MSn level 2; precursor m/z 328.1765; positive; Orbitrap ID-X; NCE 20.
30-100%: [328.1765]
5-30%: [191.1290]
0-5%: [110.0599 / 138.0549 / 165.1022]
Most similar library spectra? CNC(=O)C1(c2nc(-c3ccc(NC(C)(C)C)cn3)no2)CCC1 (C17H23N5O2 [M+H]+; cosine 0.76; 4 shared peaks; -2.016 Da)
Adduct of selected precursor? [M+H]+
Which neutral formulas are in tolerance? C17H21N5O2 (-0.9 ppm), C14H30FNO2S2 (-3.0 ppm), C14H22FN5O3 (-4.4 ppm); 14 CHNOPSFCl formulas within 5 ppm
Assigned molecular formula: C17H21N5O2
Which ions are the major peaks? 191.1290 C10H15N4+
What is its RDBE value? 10
Tentative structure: Cc1noc(C)c1CC(=O)N1CC2CN(c3cnccn3)CC2C1
